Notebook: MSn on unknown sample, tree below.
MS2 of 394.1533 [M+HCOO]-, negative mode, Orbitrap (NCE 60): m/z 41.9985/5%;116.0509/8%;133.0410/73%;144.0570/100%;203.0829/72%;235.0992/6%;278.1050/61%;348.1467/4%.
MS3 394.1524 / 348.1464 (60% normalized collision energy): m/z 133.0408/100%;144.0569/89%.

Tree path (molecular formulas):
C20H20N5O4-, minus CH2O2 gives C19H18N5O2-
1. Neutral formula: C19H19N5O2
2. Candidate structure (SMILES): CC(C)C(=O)Nc1cccc(NC(=O)c2cccc(-c3ncn[nH]3)c2)c1
